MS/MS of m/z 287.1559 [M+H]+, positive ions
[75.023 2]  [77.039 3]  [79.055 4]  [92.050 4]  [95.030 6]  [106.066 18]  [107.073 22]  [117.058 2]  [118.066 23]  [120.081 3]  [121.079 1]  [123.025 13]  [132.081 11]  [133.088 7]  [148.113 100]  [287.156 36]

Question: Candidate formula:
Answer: C17H19FN2O
Question: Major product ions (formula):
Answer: 148.113 C10H14N+; 133.088 C9H11N+; 123.025 C7H4FO+; 107.073 C7H9N+; 106.066 C7H8N+; 95.030 C6H4F+; 92.050 C6H6N+; 79.055 C6H7+
Question: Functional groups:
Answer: amide; benzene ring; pyridine; aryl fluoride
Question: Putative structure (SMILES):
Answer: Cc1cccnc1C(NC(=O)c1ccccc1F)C(C)C
Question: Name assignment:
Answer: 2-fluoro-N-[2-methyl-1-(3-methylpyridin-2-yl)propyl]benzamide
Question: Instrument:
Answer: Bruker timsTOF Pro 2
Question: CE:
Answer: stepped 20/40/60 eV
Question: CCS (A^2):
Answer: 165.4
